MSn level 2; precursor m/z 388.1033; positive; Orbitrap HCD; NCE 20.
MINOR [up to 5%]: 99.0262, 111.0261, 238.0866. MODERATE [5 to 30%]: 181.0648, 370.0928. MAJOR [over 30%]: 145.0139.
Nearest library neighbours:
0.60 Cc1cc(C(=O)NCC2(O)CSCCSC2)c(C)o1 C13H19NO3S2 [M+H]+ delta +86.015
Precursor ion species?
[M+H]+
Possible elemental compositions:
C20H21NO3S2 (-0.7 ppm), C14H20F3NO6S (-0.8 ppm), C13H23Cl2N3O6 (-0.9 ppm), C10H17ClF3N9S (-2.1 ppm), C19H16F2N3O2P (+3.1 ppm); 74 CHNOPSFCl formulas within 5 ppm
Which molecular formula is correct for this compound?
C20H21NO3S2
SMILES:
O=C(NCC1(O)CSCCSC1)C1c2ccccc2Oc2ccccc21
